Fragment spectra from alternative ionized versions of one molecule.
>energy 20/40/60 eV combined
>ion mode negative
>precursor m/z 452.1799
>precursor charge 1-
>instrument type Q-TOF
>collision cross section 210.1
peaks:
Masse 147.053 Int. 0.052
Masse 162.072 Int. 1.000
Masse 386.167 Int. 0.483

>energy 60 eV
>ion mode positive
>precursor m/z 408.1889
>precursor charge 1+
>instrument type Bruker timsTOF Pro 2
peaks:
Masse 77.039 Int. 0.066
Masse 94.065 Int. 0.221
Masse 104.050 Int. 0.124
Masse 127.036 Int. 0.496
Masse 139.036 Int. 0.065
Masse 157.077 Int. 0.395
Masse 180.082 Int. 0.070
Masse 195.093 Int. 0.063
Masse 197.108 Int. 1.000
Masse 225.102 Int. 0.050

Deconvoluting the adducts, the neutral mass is 407.1817 from 452.1799 as [M+HCOO]-; 407.1816 from 408.1889 as [M+H]+.
Q: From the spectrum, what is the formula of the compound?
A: C24H23F2N3O
Q: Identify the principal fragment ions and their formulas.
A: from the [M+HCOO]- precursor, 386.167 C24H21FN3O-, 162.072 C10H9FN-
Q: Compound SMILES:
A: O=C(NCC1(c2c(F)cccc2F)CC1)C1CCn2c(cnc2-c2ccccc2)C1
Q: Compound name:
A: N-{[1-(2,6-difluorophenyl)cyclopropyl]methyl}-3-phenyl-5H,6H,7H,8H-imidazo[1,5-a]pyridine-7-carboxamide
